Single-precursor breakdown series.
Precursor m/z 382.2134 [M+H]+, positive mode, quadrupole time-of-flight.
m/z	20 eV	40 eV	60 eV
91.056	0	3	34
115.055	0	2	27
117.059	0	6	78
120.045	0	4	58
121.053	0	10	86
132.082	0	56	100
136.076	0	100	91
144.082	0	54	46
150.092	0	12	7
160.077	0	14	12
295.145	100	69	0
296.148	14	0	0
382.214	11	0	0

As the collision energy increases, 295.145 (C18H19N2O2+) gives way to 132.082 (C9H10N+) as the dominant ion.
1. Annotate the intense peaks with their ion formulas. 295.145 C18H19N2O2+, 160.077 C10H10NO+, 150.092 C9H12NO+, 144.082 C10H10N+, 136.076 C8H10NO+, 132.082 C9H10N+, 121.053 C7H7NO+, 120.045 C7H6NO+
2. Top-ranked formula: C22H27N3O3
3. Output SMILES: COc1ccccc1N1CCC(Nc2ccccc2CN2CCOCC2)C1=O
